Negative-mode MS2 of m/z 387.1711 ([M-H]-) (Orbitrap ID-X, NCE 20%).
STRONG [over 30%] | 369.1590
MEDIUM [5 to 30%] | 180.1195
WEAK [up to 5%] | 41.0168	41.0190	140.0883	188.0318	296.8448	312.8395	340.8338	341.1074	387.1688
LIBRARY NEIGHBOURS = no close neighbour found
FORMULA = C17H24BF3N2O4
FRAGMENTS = 369.1590 C17H21BF3N2O3-
NEUTRAL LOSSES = H2O (water) to 369.1590
SMILES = CC(C)CC(NC(=O)C(C)(C)NC(=O)c1ccccc1C(F)(F)F)B(O)O
